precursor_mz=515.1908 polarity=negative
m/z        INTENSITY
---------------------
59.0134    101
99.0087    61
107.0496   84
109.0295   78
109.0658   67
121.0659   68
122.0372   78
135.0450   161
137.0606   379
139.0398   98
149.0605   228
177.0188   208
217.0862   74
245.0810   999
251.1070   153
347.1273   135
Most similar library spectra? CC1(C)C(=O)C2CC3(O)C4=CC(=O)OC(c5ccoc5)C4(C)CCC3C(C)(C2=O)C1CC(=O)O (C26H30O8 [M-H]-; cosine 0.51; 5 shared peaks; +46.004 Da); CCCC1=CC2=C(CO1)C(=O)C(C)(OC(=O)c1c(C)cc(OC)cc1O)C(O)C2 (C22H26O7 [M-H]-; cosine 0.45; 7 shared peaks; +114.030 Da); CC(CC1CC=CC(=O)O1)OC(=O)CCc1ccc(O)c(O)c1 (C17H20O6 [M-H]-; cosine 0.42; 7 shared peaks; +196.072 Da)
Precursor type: [M-H]-
Monoisotopic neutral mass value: 516.1995
From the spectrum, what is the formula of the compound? C27H32O10
Major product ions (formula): 347.1273 C22H19O4-; 251.1070 C17H15O2-; 245.0810 C14H13O4-; 149.0605 C9H9O2-; 139.0398 C7H7O3-; 137.0606 C8H9O2-; 135.0450 C8H7O2-; 59.0134 C2H3O2-
Natural-product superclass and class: Terpenoids > Triterpenoids > Limonoids
Connectivity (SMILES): COC(=O)C(O)C1C2(C)CC3(O)C(C(=O)C2O)C24OC25CC(=O)OC(c2ccoc2)C5(C)CCC4C13C
Instrument: Orbitrap ID-X
CE: NCE 60
